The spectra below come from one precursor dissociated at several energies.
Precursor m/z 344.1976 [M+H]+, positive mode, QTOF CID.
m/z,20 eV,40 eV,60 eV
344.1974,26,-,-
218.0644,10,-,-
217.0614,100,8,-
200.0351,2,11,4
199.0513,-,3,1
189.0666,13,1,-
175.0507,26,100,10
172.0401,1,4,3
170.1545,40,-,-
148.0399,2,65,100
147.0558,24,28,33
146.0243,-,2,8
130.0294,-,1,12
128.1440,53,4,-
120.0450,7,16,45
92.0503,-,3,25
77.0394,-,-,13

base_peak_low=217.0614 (C11H9N2O3+); base_peak_high=148.0399 (C8H6NO2+)
- Write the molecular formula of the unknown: C19H25N3O3
- Translate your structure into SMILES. CCC(CC)N(C(=O)CC1NC(=O)c2ccccc2NC1=O)C1CC1
